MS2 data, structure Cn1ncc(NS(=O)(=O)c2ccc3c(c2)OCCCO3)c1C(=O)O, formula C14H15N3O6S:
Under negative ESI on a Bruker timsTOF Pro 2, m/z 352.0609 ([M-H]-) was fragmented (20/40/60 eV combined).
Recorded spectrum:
149.0606 7 C9H9O2-
183.0128 6 C8H7O3S-
213.0232 16 C9H9O4S-
308.0721 100 C13H14N3O4S-
352.0618 22 C14H14N3O6S-
